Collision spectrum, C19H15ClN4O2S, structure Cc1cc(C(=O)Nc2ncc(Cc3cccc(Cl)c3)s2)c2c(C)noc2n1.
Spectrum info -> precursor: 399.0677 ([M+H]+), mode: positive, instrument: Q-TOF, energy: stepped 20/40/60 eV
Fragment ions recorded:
78.0344 9
106.0291 24
125.0157 10
134.0188 9
147.0556 24
148.0520 3
149.0157 4
162.0269 2
174.0666 2
175.0506 28
178.0619 2
180.9877 8
202.0609 6
217.0728 2
370.0418 5
381.0574 9
399.0690 100
CCS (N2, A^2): 201.7
